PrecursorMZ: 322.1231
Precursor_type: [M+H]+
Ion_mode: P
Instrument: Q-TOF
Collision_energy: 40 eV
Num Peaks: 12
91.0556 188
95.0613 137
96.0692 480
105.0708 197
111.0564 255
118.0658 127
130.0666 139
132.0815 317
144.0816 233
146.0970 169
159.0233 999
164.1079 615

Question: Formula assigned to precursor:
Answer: C15H20N3O3S+
Question: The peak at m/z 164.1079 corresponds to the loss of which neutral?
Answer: C5H6N2O2S
Question: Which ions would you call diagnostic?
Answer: 91.0556 = benzyl/tropylium
Question: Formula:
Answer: C15H19N3O3S
Question: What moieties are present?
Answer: sulfonamide; benzene ring; morpholine; pyrazole
Question: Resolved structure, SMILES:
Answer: Cc1n[nH]c(C)c1S(=O)(=O)N1CCOC(c2ccccc2)C1
